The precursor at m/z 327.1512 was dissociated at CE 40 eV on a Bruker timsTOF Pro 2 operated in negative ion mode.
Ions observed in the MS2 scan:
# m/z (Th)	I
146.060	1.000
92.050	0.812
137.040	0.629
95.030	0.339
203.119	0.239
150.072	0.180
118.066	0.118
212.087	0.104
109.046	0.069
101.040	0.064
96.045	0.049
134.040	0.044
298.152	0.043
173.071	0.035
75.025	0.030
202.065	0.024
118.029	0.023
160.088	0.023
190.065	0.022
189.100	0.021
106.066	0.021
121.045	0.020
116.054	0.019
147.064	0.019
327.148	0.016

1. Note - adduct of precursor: [M-H]-
2. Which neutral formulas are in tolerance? C12H29N2O4PS (-0.3 ppm), C19H21FN2O2 (-0.7 ppm), C20H25O2P (-2.3 ppm), C21H25ClO (-2.8 ppm), C15H17FN8 (+7.5 ppm); 41 CHNOPSFCl formulas within 10 ppm
3. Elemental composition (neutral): C19H21FN2O2
4. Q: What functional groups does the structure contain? amide; tertiary amine; benzene ring; morpholine; aryl fluoride
5. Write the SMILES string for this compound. CC(C(=O)Nc1ccccc1)N1CCOC(c2cccc(F)c2)C1
